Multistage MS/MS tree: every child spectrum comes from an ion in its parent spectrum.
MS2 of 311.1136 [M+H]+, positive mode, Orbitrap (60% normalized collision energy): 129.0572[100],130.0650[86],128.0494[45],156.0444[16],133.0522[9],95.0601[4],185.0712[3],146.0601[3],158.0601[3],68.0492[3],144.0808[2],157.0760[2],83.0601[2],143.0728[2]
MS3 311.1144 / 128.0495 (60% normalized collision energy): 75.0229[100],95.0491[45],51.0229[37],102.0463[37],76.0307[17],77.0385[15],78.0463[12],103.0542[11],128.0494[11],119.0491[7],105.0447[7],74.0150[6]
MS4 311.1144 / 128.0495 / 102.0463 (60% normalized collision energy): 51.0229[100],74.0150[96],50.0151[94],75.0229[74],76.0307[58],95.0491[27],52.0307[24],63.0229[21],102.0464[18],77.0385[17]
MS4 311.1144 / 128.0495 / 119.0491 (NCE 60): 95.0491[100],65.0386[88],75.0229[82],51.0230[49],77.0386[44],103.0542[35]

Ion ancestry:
C16H15N4O3+, minus C7H9N3O3 gives C9H6N+, minus CN gives C8H6+
Formula: C16H14N4O3
Smiles: c1cccc2c(C(=O)N3CCN4C(=O)NC(=O)C4C3)ccnc12
